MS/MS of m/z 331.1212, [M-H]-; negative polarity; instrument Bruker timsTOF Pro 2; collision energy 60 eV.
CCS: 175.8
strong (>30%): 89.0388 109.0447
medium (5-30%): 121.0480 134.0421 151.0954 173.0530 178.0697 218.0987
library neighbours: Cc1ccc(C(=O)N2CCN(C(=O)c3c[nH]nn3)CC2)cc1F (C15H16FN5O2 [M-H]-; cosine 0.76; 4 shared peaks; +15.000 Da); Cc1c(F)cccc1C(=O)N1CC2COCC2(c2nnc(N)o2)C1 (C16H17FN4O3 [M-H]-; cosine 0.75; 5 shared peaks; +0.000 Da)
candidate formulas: C16H17FN4O3 (0.0 ppm), C15H25Cl2F3 (-0.2 ppm), C9H25N4O5PS (+0.4 ppm), C13H26F2O3S2 (-2.0 ppm), C13H24ClF3N2S (-4.8 ppm); 64 CHNOPSFCl formulas within 10 ppm
formula: C16H17FN4O3
smiles: Cc1cc(F)ccc1C(=O)N1CC2COCC2(c2nnc(N)o2)C1
